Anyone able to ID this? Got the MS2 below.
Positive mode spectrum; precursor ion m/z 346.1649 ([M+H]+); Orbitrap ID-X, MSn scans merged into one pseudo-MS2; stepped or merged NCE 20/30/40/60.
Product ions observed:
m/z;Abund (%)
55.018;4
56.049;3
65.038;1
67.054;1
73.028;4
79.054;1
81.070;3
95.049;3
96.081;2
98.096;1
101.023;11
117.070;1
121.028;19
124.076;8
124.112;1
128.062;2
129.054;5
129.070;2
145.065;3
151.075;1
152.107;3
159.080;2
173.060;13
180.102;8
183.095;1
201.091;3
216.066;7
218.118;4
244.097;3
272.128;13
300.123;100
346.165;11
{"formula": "C19H23NO5", "groups": "ester, amide, ketone, benzene ring, piperidine", "smiles": "CCOC(=O)CCC(=O)N1CCC2(CC1)CC(=O)c1ccccc1O2"}
